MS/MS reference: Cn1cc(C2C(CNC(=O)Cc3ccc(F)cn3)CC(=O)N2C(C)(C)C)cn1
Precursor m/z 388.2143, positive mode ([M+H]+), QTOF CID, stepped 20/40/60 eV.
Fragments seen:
strong (>30%): 234.1605 [C13H20N3O+] 178.0977 [C9H12N3O+] 110.0404 [C6H5FN+]
medium (5-30%): 388.2148 [C20H27FN5O2+] 222.1604 [C12H20N3O+] 167.0619 [C8H8FN2O+] 166.0979 [C8H12N3O+] 161.0713 [C9H9N2O+] 138.0353 [C7H5FNO+] 135.0917 [C8H11N2+] 133.0764 [C8H9N2+] 121.0764 [C7H9N2+]
Ion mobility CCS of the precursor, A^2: 190.5
